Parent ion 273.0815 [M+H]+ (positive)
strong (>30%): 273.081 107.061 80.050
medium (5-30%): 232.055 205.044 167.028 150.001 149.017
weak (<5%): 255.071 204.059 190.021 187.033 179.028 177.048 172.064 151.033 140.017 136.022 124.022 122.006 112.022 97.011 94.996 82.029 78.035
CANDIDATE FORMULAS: C10H19ClFO3P (-0.8 ppm), C13H12N4OS (+3.8 ppm), C9H12N4O6 (-5.4 ppm), C11H14FN2O3P (+5.9 ppm), C10H22ClO2PS (-9.0 ppm); 35 CHNOPSFCl formulas within 10 ppm
FORMULA: C13H12N4OS
SMILES: Cc1ncc(Cn2cnc3c(C)csc3c2=O)cn1
INSTRUMENT: Bruker timsTOF Pro 2
COLLISION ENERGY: stepped 20/40/60 eV
